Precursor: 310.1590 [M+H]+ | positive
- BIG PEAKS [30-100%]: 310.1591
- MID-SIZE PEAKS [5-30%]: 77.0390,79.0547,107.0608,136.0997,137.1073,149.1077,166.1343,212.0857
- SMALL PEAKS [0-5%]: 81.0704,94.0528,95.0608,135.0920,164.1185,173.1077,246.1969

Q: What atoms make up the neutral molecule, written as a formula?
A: C15H23N3O2S
Q: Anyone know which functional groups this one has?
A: sulfonamide, imidazole
Q: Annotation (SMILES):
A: O=S(=O)(CC1CC12CC2)NCCc1cn2c(n1)CCCC2
Q: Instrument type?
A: Bruker timsTOF Pro 2
Q: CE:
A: 20/40/60 eV combined
Q: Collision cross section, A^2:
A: 175.0
